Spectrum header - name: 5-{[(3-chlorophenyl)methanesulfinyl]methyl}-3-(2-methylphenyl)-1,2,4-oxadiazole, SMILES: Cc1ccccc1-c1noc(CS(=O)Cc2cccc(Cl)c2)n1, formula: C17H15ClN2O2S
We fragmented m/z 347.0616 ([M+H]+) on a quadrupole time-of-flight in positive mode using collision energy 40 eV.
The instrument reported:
strong (>30%): 125.0158 [C7H6Cl+]
medium (5-30%): 149.0717 107.0494
weak (<5%): 89.0385 [C7H5+] 132.0680 [C8H8N2+] 132.0449 133.0766 [C8H9N2+] 131.0609 [C8H7N2+]
CCS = 167.2
